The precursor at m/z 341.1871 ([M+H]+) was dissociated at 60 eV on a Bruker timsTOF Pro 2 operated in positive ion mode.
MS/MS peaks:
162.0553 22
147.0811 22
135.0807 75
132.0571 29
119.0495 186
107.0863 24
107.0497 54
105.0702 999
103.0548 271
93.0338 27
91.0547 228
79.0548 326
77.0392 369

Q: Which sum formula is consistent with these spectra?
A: C20H24N2O3
Q: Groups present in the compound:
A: methoxy; urea; benzene ring; pyrrolidine
Q: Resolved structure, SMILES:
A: COc1cc(C)ccc1CNC(=O)N1CCC(Oc2ccccc2)C1
